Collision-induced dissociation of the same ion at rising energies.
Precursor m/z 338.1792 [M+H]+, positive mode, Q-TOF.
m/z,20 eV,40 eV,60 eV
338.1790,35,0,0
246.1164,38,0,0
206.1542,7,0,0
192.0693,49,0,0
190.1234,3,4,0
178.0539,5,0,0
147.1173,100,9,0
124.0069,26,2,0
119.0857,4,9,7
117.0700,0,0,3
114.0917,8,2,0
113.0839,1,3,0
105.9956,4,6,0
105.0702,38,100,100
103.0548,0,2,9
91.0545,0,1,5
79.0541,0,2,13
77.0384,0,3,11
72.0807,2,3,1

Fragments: 246.1164 C11H20NO3S+; 192.0693 C7H14NO3S+; 147.1173 C11H15+; 124.0069 C2H6NO3S+; 79.0541 C6H7+; 77.0384 C6H5+
Formula: C18H27NO3S
Smiles: Cc1ccc(C(C)(C)CNC(=O)CS(=O)(=O)C2CCCC2)cc1
